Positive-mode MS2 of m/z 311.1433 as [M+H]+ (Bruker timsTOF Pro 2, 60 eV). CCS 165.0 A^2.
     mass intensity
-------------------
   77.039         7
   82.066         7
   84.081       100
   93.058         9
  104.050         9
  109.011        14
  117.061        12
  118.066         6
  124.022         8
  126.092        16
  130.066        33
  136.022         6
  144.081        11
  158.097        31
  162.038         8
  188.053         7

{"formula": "C15H22N2O3S", "smiles": "CCS(=O)(=O)c1ccccc1N1CCCC(NC(C)=O)C1"}
